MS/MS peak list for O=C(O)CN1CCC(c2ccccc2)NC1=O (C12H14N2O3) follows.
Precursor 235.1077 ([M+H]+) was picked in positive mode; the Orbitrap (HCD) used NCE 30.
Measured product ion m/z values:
mz_array = [42.034, 44.049, 60.044, 85.039, 88.039, 91.054, 117.070, 119.085, 146.096, 189.102, 217.097, 235.108];
intensity_array = [42, 10, 10, 91, 29, 62, 7, 94, 100, 93, 4, 6];
